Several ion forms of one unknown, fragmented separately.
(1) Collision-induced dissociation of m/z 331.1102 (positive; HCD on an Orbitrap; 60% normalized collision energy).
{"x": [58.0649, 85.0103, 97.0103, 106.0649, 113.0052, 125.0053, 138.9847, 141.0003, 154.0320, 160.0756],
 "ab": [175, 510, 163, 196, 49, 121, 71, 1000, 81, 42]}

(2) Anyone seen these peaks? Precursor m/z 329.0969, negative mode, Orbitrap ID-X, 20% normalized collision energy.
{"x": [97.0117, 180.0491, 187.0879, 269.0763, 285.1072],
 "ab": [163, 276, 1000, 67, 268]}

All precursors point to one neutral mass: 330.1029 from 331.1102 as [M+H]+, 330.1042 from 329.0969 as [M-H]-.
1. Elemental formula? C17H18N2O3S
2. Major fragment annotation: from the [M-H]- precursor, 285.1072 C16H17N2OS-, 269.0763 C15H13N2OS-, 187.0879 C11H11N2O-, 180.0491 C9H10NOS-, 97.0117 C5H5S-
3. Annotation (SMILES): c1ccccc1N1CCC(N(C)Cc2ccsc2C(=O)O)C1=O
